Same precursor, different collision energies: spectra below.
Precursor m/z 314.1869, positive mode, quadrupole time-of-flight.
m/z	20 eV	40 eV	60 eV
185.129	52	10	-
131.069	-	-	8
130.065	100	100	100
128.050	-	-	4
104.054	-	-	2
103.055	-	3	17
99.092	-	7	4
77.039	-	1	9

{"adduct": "[M+H]+", "fragments": "185.129 C9H17N2O2+; 130.065 C9H8N+", "formula": "C18H23N3O2", "smiles": "O=C(O)C1(CN2CCN(Cc3cc4ccccc4[nH]3)CC2)CC1"}
